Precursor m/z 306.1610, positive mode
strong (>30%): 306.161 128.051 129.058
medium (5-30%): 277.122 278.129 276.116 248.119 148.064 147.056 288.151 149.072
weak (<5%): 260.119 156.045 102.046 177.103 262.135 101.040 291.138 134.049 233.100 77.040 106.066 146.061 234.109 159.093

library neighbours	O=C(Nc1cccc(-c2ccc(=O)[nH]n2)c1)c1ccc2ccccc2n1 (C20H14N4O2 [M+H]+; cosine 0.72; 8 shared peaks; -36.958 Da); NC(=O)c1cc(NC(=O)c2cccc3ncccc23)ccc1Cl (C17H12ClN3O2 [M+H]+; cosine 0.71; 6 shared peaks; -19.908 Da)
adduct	[M+H]+
candidate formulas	C16H20FN3O2 (-0.8 ppm), C19H19N3O (+3.0 ppm), C13H21F2N3O3 (-4.5 ppm); 21 CHNOPSFCl formulas within 10 ppm
formula	C19H19N3O
name	N-{3-[ethyl(methyl)amino]phenyl}quinoline-2-carboxamide
smiles	CCN(C)c1cccc(NC(=O)c2ccc3ccccc3n2)c1
instrument	Bruker timsTOF Pro 2
collision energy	20/40/60 eV combined
ccs	182.4
